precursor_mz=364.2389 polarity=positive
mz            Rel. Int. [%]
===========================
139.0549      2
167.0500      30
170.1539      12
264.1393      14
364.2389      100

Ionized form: [M+H]+. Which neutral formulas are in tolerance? C10H28F3N9O2 (-0.5 ppm), C15H31ClFN7 (+0.8 ppm), C20H30FN3O2 (-1.6 ppm), C22H34ClNO (-3.5 ppm), C17H31F2N3O3 (-4.7 ppm); 11 CHNOPSFCl formulas within 5 ppm. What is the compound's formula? C20H30FN3O2. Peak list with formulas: 264.1393 C15H19FNO2+; 167.0500 C9H8FO2+. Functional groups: amide, tertiary amine, benzene ring, piperidine, piperazine, aryl fluoride. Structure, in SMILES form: CCOc1c(F)cccc1C(=O)N1CCC(CN2CCN(C)CC2)CC1. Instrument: Orbitrap ID-X. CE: NCE 20%.
